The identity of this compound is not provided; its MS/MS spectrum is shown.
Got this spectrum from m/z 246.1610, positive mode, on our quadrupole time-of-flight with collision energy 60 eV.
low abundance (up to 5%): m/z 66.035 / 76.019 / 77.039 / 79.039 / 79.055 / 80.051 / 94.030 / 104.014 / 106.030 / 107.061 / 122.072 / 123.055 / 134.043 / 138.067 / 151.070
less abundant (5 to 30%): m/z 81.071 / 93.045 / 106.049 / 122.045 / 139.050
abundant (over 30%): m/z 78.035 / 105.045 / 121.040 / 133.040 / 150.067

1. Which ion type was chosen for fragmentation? [M+H]+
2. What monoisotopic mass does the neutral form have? 245.1528
3. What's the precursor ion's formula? C14H20N3O+
4. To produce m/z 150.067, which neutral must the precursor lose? C7H12
5. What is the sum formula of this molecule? C14H19N3O
6. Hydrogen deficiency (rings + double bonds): 7
7. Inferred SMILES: NC(=O)c1ccnc(N2CCC3CCCCC32)c1
